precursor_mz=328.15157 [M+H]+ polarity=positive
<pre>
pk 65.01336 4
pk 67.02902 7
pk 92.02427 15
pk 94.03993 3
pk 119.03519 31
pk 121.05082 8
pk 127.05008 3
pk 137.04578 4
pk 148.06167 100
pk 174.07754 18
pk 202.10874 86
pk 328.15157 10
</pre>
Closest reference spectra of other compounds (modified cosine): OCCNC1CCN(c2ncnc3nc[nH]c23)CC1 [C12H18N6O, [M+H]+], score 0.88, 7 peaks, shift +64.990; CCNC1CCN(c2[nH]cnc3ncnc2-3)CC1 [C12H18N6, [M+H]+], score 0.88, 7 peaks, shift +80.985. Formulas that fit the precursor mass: C15H17N7O2 (-0.2 ppm), C11H22FN3O7 (+0.4 ppm), C12H26NO7P (-1.2 ppm), C20H19F2NO (+2.5 ppm); 22 CHNOPSFCl formulas within 5 ppm. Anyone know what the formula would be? C15H17N7O2. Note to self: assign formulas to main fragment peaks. 202.10874 C10H12N5+; 174.07754 C8H8N5+; 148.06167 C6H6N5+; 121.05082 C5H5N4+; 119.03519 C5H3N4+; 67.02902 C3H3N2+; 65.01336 C3HN2+. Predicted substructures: methoxy; piperidine; imidazole; pyrimidine. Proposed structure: COc1cnc(OC2CCN(c3ncnc4nc[nH]c34)CC2)nc1. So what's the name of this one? 6-{4-[(5-methoxypyrimidin-2-yl)oxy]piperidin-1-yl}-9H-purine. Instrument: Orbitrap ID-X, MSn scans merged into one pseudo-MS2. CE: merged NCE 15/20/40/60.
